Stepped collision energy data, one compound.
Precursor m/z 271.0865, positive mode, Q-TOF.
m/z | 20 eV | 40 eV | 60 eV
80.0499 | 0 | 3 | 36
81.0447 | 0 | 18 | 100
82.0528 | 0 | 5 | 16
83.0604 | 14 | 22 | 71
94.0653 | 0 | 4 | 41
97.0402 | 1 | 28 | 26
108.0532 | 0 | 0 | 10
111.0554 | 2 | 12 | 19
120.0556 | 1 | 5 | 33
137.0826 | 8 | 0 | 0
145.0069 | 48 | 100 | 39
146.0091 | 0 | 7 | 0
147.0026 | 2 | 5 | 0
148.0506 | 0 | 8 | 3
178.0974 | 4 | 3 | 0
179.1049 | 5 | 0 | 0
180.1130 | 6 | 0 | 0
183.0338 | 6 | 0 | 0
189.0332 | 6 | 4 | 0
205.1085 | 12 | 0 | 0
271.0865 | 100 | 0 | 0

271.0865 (C10H15N4O3S+) rules the low-energy spectrum, and 81.0447 (C4H5N2+) rules the high-energy one.
Question: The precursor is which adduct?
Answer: [M+H]+
Question: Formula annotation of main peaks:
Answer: 145.0069 C4H5N2O2S+, 111.0554 C5H7N2O+, 94.0653 C6H8N+, 83.0604 C4H7N2+, 82.0528 C4H6N2+, 81.0447 C4H5N2+, 80.0499 C5H6N+
Question: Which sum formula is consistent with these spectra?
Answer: C10H14N4O3S
Question: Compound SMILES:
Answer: CC(C)c1cc(NS(=O)(=O)c2cnn(C)c2)no1
